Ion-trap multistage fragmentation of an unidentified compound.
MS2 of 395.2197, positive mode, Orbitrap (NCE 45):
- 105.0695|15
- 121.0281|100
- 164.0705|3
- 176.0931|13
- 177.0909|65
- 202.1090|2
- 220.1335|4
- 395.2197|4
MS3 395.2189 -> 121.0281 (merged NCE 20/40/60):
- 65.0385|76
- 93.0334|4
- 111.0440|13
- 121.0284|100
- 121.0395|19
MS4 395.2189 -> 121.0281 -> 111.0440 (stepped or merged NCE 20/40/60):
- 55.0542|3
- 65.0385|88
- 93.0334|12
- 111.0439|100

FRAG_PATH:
C21H27N6O2+ -(C14H22N6)-> C7H5O2+
- Which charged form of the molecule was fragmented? [M+H]+
- Based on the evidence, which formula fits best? C21H26N6O2
- Best-matching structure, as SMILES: c1(C)nccn1-c1cc(NCCNC(=O)c2ccc(OCCCC)cc2)ncn1
